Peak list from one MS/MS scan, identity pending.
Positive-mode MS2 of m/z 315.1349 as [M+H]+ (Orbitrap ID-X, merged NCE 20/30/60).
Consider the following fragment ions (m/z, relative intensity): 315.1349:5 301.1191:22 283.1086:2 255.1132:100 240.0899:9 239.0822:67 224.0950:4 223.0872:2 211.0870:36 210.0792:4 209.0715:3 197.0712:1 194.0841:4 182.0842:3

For [M+H]+ the neutral molecule weighs 315.1349 - 1.0073 = 314.1276.
For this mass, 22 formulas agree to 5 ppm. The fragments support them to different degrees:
C10H18N8O2S +0.9 ppm, 11%
C9H20ClFN6O3 +2.2 ppm, 90%
C8H20FN6O4P +2.7 ppm, 95%
C17H18N2O4 +3.1 ppm, 100%
C15H15FN6O -4.8 ppm, 22%
Given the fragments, C17H18N2O4 is the most plausible formula (+3.1 ppm; RDBE 10).
Explained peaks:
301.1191 C16H17N2O4+, loss of CH2
255.1132 C15H15N2O2+, loss of C2H4O2
240.0899 C14H12N2O2+, loss of C3H7O2
239.0822 C14H11N2O2+, loss of C3H8O2
224.0950 C14H12N2O+, loss of C3H7O3
211.0870 C13H11N2O+, loss of C4H8O3
210.0792 C13H10N2O+, loss of C4H9O3
209.0715 C13H9N2O+, loss of C4H10O3
194.0841 C13H10N2+, loss of C4H9O4
Cleaved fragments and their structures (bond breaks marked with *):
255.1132 *c1ncc2[nH]c3cc(OC)c(OC)cc3c2c1CC
Chemotaxonomic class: Indoles and derivatives / Pyridoindoles
Compound: DMCM. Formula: C17H18N2O4. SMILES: CCc1c(C(=O)OC)ncc2[nH]c3cc(OC)c(OC)cc3c12.
